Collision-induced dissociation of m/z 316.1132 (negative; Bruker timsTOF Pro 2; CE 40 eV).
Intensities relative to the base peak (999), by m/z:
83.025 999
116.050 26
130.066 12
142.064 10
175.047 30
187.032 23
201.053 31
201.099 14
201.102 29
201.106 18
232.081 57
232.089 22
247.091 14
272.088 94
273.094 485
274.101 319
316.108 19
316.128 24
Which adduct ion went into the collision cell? [M-H]-. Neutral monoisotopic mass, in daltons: 317.1198. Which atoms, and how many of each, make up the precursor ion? C16H18N3O2S-. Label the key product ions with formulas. 274.101 C14H16N3OS-, 272.088 C14H14N3OS-, 175.047 C10H9NS-. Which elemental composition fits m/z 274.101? C14H16N3OS-. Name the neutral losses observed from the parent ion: C2H2O (ketene) to 274.101. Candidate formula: C16H19N3O2S. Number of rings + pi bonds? 9. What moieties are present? amide; benzene ring; thiazole. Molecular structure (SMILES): C(CCNC(C)=O)c1ccc(-c2csc(NC(C)=O)n2)cc1.
